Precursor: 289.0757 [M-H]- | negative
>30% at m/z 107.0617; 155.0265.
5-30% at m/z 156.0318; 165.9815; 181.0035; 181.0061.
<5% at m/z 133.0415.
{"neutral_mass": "290.0822", "candidate_formulas": "C15H15ClN2O2 (+2.7 ppm), C9H10N10S (+6.6 ppm), C11H19N2O3PS (-8.4 ppm); 49 CHNOPSFCl formulas within 10 ppm", "formula": "C15H15ClN2O2", "fragments": "181.0061 C9H6ClO2-; 165.9815 C8H3ClO2-; 155.0265 C8H8ClO-; 133.0415 C7H5N2O-; 107.0617 C6H7N2-", "rdbe": "9", "name": "2-(3-chloro-5-methoxyphenyl)-N-(4-methylpyridin-3-yl)acetamide", "smiles": "COc1cc(Cl)cc(CC(=O)Nc2cnccc2C)c1", "instrument": "Bruker timsTOF Pro 2", "collision_energy": "40 eV", "ccs": "169.6"}
